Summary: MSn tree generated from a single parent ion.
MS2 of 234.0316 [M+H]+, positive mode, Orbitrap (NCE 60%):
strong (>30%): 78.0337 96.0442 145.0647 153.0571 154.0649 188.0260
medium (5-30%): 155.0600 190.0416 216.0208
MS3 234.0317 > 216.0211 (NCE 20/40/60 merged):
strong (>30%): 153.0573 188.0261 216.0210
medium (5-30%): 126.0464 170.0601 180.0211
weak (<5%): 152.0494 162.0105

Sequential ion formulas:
C12H9ClNO2+ -(H2O)-> C12H7ClNO+
Which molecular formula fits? C12H8ClNO2
Can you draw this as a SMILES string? O=C(O)c1cc(-c2ccccn2)ccc1Cl
